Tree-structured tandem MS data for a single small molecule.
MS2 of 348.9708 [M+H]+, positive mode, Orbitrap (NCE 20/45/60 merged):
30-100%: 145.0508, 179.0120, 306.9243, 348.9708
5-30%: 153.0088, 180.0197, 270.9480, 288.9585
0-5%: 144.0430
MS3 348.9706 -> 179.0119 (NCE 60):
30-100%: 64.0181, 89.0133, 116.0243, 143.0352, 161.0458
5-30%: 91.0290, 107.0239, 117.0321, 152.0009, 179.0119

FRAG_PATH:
C10H11ClIN4+ -(C3H7I)-> C7H4ClN4+
1. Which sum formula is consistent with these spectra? C10H10ClIN4
2. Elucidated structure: CC(C)n1cc(-c2ccnc(Cl)n2)c(I)n1
